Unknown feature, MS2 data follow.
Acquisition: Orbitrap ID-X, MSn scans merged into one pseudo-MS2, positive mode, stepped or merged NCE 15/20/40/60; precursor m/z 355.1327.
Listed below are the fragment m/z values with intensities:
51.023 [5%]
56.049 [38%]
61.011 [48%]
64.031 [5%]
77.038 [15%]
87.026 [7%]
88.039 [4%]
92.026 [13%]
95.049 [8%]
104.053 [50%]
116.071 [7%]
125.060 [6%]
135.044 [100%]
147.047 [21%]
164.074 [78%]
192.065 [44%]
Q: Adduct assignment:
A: [M+H]+
Q: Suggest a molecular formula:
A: C16H22N2O5S
Q: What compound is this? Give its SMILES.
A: COC(=O)C(CCSC)NC(=O)CNC(=O)c1ccc(OC)cc1
